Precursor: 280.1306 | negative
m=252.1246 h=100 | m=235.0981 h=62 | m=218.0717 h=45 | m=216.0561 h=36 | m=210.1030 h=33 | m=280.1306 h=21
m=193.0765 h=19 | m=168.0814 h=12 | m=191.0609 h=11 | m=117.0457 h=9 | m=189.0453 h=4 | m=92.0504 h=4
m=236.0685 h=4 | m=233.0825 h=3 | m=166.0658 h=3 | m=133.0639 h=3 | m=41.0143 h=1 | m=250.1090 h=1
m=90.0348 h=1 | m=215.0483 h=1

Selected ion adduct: [M-H]-. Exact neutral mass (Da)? 281.1389. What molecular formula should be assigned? C14H15N7. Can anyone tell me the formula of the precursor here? C14H14N7-. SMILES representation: N=C(N)c1ccc(N=NNc2ccc(C(=N)N)cc2)cc1. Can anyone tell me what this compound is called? Diminazene. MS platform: Orbitrap ID-X, MSn scans merged into one pseudo-MS2. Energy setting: stepped or merged NCE 20/30/40/60.
